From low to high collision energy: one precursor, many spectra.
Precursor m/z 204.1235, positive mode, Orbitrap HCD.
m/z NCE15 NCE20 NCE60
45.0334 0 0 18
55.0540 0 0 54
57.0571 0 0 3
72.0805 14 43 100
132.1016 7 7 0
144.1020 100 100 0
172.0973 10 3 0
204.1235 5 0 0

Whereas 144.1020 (C7H14NO2+) is the most intense fragment under gentle conditions, 72.0805 (C4H10N+) prevails under harsh ones.
adduct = [M+H]+
formula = C9H17NO4
smiles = COC(=O)C(NC(=O)C(C)O)C(C)C
